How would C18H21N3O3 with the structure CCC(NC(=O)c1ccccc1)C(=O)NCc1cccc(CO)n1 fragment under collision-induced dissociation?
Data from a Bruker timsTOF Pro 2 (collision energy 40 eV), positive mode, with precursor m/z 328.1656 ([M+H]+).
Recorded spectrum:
high [>30%]: 105.034 [C7H5O+] | mid [5-30%]: 77.039 [C6H5+], 121.077 [C7H9N2+], 122.061 [C7H8NO+], 139.087 [C7H11N2O+] | low [<5%]: 79.055 [C6H7+], 80.050 [C5H6N+], 162.092 [C10H12NO+]
Collision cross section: 176.3
